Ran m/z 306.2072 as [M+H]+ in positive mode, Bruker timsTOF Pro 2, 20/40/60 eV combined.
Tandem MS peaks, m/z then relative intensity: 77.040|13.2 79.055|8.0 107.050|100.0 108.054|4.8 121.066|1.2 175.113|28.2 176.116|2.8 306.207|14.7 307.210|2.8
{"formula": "C18H27NO3", "groups": "alcohol, secondary amine, benzene ring", "smiles": "C1CC(O)(CNCc2ccccc2OC2CCCC2)CCO1"}
